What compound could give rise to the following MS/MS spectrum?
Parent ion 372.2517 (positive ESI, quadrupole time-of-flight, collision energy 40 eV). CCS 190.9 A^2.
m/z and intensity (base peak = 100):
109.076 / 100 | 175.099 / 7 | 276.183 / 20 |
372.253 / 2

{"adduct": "[M+H]+", "formula": "C19H29N7O", "smiles": "Cc1cn(C)c(CNC2CCN(c3nc(C(=O)N(C)C)nc(C)c3C)C2)n1"}
